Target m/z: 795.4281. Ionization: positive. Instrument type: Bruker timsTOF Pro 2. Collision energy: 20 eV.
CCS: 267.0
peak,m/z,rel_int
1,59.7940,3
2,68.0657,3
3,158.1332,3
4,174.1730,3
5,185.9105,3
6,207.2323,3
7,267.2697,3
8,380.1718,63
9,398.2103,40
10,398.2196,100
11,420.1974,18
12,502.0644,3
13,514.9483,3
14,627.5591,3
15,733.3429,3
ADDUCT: [2M+H]+
FORMULA: C21H27N5O3
GROUPS: amide; lactam; methoxy; pyridine; imidazole
SMILES: COCCN1C(=O)CC(C(=O)NCC2(c3ccccn3)CC2)C1c1nccn1C
